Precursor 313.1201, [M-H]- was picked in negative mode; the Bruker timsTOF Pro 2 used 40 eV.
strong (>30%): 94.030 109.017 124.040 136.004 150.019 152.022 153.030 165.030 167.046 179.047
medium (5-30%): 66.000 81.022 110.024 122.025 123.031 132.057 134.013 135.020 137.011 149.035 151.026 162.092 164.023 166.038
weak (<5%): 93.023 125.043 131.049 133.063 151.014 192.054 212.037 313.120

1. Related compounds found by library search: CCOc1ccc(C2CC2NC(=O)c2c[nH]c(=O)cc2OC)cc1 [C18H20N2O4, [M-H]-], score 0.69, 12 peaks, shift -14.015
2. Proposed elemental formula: C17H18N2O4
3. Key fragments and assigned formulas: 179.047 C8H7N2O3-, 136.004 C6H2NO3-, 124.040 C6H6NO2-, 109.017 C5H3NO2-, 94.030 C5H4NO-
4. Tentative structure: COc1cc(=O)[nH]cc1C(=O)N1CCCC1c1ccc(O)cc1
